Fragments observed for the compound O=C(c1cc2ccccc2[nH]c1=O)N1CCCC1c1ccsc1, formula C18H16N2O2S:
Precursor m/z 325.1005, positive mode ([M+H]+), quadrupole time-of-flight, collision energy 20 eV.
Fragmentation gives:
> 30 %: 137.0427 [C8H9S+] 172.0401 [C10H6NO2+] 189.0666 [C10H9N2O2+] 325.1009 [C18H17N2O2S+]. 5–30 %: 201.0670 [C11H9N2O2+] 307.0902 [C18H15N2OS+]. ≤ 5 %: 97.0110 [C5H5S+] 103.0545 241.0976 [C14H13N2O2+].
CCS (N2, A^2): 169.6
